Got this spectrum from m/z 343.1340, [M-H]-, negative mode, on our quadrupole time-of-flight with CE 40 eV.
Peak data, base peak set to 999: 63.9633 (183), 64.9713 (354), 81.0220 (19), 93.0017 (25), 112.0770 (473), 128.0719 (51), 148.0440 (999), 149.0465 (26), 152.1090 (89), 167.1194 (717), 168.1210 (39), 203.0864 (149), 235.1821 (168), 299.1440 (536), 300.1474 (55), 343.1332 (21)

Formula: C15H24N2O5S
Smiles: O=C(O)C1CCCN(S(=O)(=O)C2CN(C(=O)C3CCCC3)C2)C1
